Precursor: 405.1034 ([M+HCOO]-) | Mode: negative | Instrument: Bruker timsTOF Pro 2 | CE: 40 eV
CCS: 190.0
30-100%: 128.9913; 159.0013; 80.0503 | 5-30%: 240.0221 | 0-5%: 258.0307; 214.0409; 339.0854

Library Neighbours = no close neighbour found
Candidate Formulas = C16H19ClF2N2O3 (-0.1 ppm), C9H21FN6O4S2 (+0.6 ppm), C14H19Cl2FN6 (+5.5 ppm), C17H26ClO2PS (-7.7 ppm), C11H15F2N8O2P (+7.9 ppm); 111 CHNOPSFCl formulas within 10 ppm
Formula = C16H19ClF2N2O3
Fragments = 128.9913 C6H3ClF-; 80.0503 C5H6N-
Smiles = c1(C2OCCC2NC(=O)N2CCC(F)(CO)C2)ccc(Cl)c(F)c1
